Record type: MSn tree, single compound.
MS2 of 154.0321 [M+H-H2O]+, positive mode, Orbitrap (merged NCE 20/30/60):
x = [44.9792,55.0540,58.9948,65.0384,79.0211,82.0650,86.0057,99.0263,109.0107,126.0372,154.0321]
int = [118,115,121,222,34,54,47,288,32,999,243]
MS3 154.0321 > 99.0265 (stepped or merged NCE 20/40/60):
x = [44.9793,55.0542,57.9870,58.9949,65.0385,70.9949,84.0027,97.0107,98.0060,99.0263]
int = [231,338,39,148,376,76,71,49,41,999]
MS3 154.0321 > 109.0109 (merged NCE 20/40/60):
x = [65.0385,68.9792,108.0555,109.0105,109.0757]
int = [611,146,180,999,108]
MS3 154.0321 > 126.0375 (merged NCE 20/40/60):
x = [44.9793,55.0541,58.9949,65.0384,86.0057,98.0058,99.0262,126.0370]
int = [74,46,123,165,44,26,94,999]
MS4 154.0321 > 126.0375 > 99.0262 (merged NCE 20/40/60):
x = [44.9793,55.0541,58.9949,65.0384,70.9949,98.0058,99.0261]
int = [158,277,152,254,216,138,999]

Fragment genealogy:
C7H8NOS+ -(C2HNO)-> C5H7S+
C7H8NOS+ -(CH3NO)-> C6H5S+
C7H8NOS+ -(CO)-> C6H8NS+ -(CHN)-> C5H7S+
Neutral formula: C7H9NO2S. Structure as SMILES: CC(C)c1scnc1C(=O)O.
